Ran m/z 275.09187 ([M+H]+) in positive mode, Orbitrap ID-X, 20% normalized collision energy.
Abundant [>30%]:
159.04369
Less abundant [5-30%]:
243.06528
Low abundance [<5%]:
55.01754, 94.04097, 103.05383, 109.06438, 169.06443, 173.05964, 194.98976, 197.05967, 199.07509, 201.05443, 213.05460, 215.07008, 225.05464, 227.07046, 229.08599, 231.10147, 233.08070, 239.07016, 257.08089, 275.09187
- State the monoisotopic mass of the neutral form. 274.0841
- Formula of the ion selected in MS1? C15H15O5+
- What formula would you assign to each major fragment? 257.08089 C15H13O4+, 243.06528 C14H11O4+, 229.08599 C14H13O3+, 225.05464 C14H9O3+, 159.04369 C10H7O2+, 109.06438 C7H9O+
- Label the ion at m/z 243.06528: C14H11O4+
- Which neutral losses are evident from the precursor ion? H2O (water) to 257.08089; CH4O (methanol) to 243.06528; CH2O2 (formic acid (or H2O + CO)) to 229.08599
- Formula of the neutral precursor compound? C15H14O5
- What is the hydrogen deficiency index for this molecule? 9
- Compound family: Kavalactones
- Natural-product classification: Shikimates and Phenylpropanoids > Styrylpyrones
- Contained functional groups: lactone, methoxy, benzene ring
- Structure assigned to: Methysticin
- Annotation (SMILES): COC1=CC(=O)OC(C=Cc2ccc3c(c2)OCO3)C1
